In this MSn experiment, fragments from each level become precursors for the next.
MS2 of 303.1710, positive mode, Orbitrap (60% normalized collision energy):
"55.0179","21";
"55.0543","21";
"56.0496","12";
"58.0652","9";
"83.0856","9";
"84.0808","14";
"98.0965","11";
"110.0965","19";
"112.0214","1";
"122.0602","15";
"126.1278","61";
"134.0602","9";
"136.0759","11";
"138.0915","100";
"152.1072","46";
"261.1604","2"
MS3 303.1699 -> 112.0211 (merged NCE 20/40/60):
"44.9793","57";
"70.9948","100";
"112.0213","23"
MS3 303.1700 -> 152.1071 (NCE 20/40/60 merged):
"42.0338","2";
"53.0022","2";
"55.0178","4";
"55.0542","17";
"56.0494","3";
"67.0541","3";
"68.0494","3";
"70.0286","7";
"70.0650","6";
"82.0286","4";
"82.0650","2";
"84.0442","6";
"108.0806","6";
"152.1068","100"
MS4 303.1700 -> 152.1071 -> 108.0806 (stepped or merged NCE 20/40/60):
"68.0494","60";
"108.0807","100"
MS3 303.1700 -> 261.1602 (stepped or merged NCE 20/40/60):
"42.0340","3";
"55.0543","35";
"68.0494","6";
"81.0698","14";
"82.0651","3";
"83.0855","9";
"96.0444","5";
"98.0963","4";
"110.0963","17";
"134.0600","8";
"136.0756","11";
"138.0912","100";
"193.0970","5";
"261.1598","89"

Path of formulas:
C17H23N2O3+ -(C8H9NO2)-> C9H14NO+ -(C2H4O)-> C7H10N+
C17H23N2O3+ -(C2H2O)-> C15H21N2O2+
adduct: [M+H]+
formula: C17H22N2O3
smiles: COc1ccc(N2C(=O)CC(N3CCC(C)CC3)C2=O)cc1
